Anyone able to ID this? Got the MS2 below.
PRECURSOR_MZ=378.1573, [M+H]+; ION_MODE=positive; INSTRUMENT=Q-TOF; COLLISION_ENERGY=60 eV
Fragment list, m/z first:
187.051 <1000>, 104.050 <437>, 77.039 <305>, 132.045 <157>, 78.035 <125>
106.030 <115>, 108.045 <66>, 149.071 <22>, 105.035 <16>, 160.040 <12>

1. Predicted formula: C20H19N5O3
2. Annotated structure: O=C(c1cccnc1)N1CCN(C(=O)c2nn(-c3ccccc3)cc2O)CC1
3. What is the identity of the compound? 1-phenyl-3-[4-(pyridine-3-carbonyl)piperazine-1-carbonyl]-1H-pyrazol-4-ol
